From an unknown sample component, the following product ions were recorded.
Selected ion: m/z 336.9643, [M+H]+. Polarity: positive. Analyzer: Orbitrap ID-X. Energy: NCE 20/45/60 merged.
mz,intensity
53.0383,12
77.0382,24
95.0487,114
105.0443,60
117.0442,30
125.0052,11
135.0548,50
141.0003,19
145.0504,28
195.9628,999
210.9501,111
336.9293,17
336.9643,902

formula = C13H9BrN2O2S
smiles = O=S(=O)(c1ccccc1)n1ccc2cc(Br)cnc21
